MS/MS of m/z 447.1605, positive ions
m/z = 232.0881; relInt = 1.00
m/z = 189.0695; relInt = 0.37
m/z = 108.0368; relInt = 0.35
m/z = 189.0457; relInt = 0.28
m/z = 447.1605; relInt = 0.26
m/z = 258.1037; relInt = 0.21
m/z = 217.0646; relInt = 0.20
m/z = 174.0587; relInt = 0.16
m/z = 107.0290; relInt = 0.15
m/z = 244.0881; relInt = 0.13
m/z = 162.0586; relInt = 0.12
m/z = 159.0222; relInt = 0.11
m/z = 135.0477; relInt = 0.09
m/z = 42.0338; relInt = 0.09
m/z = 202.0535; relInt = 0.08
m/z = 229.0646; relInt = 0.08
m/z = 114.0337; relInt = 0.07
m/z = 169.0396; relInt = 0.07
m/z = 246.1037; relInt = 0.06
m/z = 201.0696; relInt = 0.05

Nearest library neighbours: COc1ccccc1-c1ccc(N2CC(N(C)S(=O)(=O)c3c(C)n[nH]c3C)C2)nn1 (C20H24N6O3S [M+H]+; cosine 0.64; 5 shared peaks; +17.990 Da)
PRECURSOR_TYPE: [M+H]+
neutral_monoisotopic_mass: 446.1536
What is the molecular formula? C20H23FN6O3S
Parent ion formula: C20H24FN6O3S+
Main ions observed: 258.1037 C14H13FN3O+; 232.0881 C12H11FN3O+; 189.0457 C10H6FN2O+
Functional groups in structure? methoxy; sulfonamide; benzene ring; pyrazole; pyrimidine; aryl fluoride
Molecular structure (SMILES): COc1ccc(-c2ncnc(N3CC(N(C)S(=O)(=O)c4c(C)n[nH]c4C)C3)c2F)cc1
Which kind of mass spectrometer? Orbitrap ID-X, MSn scans merged into one pseudo-MS2
Collision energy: stepped or merged NCE 20/40/45/60
